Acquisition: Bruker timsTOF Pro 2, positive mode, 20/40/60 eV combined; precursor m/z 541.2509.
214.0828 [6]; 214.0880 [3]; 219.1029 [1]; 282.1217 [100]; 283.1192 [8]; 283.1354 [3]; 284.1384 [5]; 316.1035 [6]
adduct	[2M+Na]+
neutral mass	259.1321
formula	C14H17N3O2
rdbe	8
groups	amide, benzene ring, pyrazole
smiles	n1cccn1CCC(=O)Nc1ccc(OCC)cc1
name	N-(4-ethoxyphenyl)-3-(1H-pyrazol-1-yl)propanamide
